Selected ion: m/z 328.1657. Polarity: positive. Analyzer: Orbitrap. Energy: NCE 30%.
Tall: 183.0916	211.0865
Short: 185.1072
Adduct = [M+H]+
Formula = C18H21N3O3
Smiles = c1(-n2ncc(C(=O)NCC3COCCO3)c2C2CC2)ccccc1
